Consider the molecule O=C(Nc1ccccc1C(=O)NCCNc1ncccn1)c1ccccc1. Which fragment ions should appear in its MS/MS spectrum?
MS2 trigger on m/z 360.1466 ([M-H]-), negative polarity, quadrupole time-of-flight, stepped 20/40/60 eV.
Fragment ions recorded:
peak_mz|Relative intensity [%]
360.147|100
221.073|85
94.041|26
196.077|7
194.061|4
198.067|2
265.099|2
77.040|2
